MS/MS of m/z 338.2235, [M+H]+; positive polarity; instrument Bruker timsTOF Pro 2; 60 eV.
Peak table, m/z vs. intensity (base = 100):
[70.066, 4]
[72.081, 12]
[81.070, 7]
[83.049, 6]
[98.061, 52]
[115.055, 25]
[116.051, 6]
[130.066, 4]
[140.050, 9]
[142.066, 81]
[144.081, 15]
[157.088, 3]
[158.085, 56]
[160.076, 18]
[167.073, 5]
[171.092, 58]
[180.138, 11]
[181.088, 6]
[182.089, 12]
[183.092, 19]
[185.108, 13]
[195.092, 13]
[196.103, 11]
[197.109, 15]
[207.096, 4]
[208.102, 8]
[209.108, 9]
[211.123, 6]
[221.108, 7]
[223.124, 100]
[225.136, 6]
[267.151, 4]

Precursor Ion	C21H28N3O+
Fragments	223.124 C15H15N2+, 197.109 C13H13N2+, 183.092 C12H11N2+, 171.092 C11H11N2+, 158.085 C10H10N2+, 144.081 C10H10N+, 142.066 C10H8N+, 98.061 C5H8NO+
Formula	C21H27N3O
Rdbe	10
Groups	amide, benzene ring, pyridine, piperidine, pyrrolidine
Smiles	Cc1cc(N2CCC(CC(=O)N3CCCC3)CC2)nc2ccccc12
